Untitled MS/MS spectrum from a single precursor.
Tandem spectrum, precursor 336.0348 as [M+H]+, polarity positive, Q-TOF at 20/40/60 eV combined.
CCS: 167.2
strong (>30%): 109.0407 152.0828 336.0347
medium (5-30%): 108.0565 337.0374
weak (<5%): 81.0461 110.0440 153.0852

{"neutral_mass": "335.0269", "precursor_ion": "C14H15BrN3O2+", "fragments": "152.0828 C7H10N3O+; 109.0407 C5H5N2O+; 108.0565 C5H6N3+; 81.0461 C4H5N2+", "formula": "C14H14BrN3O2", "rdbe": "9", "groups": "amide; benzene ring; imidazole; aryl bromide", "smiles": "Cn1cnc(C(=O)N2CCOc3ccc(Br)cc3C2)c1", "name": "7-bromo-4-(1-methyl-1H-imidazole-4-carbonyl)-2,3,4,5-tetrahydro-1,4-benzoxazepine"}
